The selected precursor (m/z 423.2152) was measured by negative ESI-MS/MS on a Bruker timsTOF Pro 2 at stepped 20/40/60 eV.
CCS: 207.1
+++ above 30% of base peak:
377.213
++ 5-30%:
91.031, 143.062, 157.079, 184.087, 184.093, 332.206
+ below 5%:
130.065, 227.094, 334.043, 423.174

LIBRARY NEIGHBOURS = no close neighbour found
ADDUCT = [M+HCOO]-
CANDIDATE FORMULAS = C21H26N6O (+0.5 ppm), C15H31ClN6O3 (+6.3 ppm), C21H31FN2OS (+7.6 ppm), C18H36ClN2O2P (-8.7 ppm); 47 CHNOPSFCl formulas within 10 ppm
FORMULA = C21H26N6O
FRAGMENTS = 377.213 C21H25N6O-, 227.094 C12H11N4O-, 157.079 C10H9N2-, 143.062 C9H7N2-, 91.031 C5H3N2-
NAME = 1-phenyl-N-[1-(1,3,5-trimethyl-1H-pyrazol-4-yl)propyl]-1H,4H,5H,6H-pyrrolo[3,4-c]pyrazole-5-carboxamide
SMILES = c1cccc(-n2ncc3c2CN(C(=O)NC(CC)c2c(C)nn(C)c2C)C3)c1
